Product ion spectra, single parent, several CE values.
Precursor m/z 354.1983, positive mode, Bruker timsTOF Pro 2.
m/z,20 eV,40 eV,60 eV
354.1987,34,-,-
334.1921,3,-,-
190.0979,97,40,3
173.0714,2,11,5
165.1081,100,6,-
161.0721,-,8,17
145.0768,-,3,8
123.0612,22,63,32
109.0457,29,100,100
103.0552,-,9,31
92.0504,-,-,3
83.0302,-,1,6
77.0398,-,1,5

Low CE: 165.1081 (C11H14F+) most intense. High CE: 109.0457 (C7H6F+) most intense.
ADDUCT	[M+H]+
FRAGMENTS	190.0979 C10H12N3O+; 173.0714 C10H9N2O+; 165.1081 C11H14F+; 161.0721 C9H9N2O+; 123.0612 C8H8F+; 109.0457 C7H6F+
FORMULA	C21H24FN3O
SMILES	c1(C)cccn2c(=O)cc(CNC(c3ccc(F)cc3)C(C)(C)C)nc12
